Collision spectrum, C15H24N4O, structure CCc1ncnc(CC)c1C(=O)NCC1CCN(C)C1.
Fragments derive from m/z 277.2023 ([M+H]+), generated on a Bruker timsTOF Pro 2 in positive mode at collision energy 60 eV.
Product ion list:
	163.0873: 6 C9H11N2O+
	135.0923: 30 C8H11N2+
	133.0763: 2 C8H9N2+
	120.0687: 100 C7H8N2+
	119.0609: 15 C7H7N2+
	108.0810: 9
	107.0731: 4
	107.0604: 3 C6H7N2+
	106.0654: 2 C7H8N+
	105.0453: 3 C6H5N2+
	96.0814: 3 C6H10N+
	93.0579: 27 C6H7N+
	92.0502: 4 C6H6N+
	91.0549: 15
	82.0651: 3 C5H8N+
	81.0702: 5 C6H9+
	81.0341: 16 C5H5O+
	80.0501: 17 C5H6N+
	79.0544: 3 C6H7+
	77.0395: 4
Ion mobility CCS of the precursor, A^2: 168.8
